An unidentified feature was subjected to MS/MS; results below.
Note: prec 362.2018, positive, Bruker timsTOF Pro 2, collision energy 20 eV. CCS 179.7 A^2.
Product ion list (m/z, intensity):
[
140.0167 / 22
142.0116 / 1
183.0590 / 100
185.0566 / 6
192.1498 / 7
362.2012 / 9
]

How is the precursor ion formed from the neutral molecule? [M+H]+
Monoisotopic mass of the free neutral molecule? 361.1936
Precursor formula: C18H28N5OS+
Give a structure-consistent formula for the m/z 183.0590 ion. C8H11N2OS+
Neutral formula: C18H27N5OS
Structural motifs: amide, tertiary amine, piperidine, thiophene, pyrazole
Translate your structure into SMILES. C(C1CCCN(C)C1c1cnn(C)c1)N(C)Cc1cc(C(N)=O)cs1
